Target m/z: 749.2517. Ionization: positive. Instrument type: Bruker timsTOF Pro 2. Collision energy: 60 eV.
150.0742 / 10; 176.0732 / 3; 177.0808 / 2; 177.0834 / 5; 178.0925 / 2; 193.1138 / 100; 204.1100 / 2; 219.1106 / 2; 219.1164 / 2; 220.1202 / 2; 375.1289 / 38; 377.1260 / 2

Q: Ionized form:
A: [2M+H]+
Q: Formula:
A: C18H19FN4O2S
Q: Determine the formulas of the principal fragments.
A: 193.1138 C11H14FN2+
Q: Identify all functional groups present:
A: tertiary amine; aniline nitrogen; sulfonamide; benzene ring; piperazine; aryl fluoride
Q: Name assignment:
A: 3-{[4-(4-fluorophenyl)piperazin-1-yl]methyl}-2H-1lambda6,2,4-benzothiadiazine-1,1-dione
Q: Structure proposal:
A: O=S1(=O)NC(CN2CCN(c3ccc(F)cc3)CC2)=Nc2ccccc21
